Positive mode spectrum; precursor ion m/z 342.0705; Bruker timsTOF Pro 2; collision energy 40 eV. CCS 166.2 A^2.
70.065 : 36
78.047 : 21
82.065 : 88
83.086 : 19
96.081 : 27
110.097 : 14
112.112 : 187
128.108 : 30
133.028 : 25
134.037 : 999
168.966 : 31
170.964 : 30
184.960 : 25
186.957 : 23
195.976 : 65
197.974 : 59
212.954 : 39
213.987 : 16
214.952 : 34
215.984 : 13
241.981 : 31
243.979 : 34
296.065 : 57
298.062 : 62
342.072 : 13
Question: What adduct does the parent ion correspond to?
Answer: [M+H]+
Question: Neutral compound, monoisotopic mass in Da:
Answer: 341.0627
Question: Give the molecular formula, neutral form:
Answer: C15H20BrNO3
Question: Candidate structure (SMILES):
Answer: CCC1(O)CCN(C(C(=O)O)c2ccccc2Br)CC1
Question: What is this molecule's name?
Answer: 2-(2-bromophenyl)-2-(4-ethyl-4-hydroxypiperidin-1-yl)acetic acid
